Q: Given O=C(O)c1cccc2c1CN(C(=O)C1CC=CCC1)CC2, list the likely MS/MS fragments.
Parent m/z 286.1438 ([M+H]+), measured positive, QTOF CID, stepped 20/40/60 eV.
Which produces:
m/z=77.039; intensity=2 | m/z=79.055; intensity=6 | m/z=81.070; intensity=14 | m/z=91.055; intensity=3 | m/z=103.055; intensity=2 | m/z=105.070; intensity=3 | m/z=115.055; intensity=9 | m/z=142.065; intensity=7 | m/z=160.077; intensity=100 | m/z=204.066; intensity=7 | m/z=268.134; intensity=4 | m/z=286.144; intensity=31
